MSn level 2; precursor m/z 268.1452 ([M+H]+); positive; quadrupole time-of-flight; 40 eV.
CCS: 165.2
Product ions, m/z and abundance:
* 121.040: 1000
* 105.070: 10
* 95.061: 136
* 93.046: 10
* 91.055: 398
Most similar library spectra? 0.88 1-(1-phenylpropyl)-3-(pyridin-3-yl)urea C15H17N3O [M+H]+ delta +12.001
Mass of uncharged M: 267.1372
Candidate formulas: C16H17N3O (+2.9 ppm), C14H22NO2P (-3.3 ppm), C10H19F2N3O3 (-5.7 ppm); 12 CHNOPSFCl formulas within 10 ppm
Give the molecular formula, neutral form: C16H17N3O
Which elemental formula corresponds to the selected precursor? C16H18N3O+
Label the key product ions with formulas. 121.040 C6H5N2O+, 95.061 C5H7N2+, 91.055 C7H7+
Which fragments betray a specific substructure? 91.055 = benzyl/tropylium
SMILES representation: CC1CN(C(=O)Nc2ccncc2)C1c1ccccc1
Name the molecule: 3-methyl-2-phenyl-N-(pyridin-4-yl)azetidine-1-carboxamide
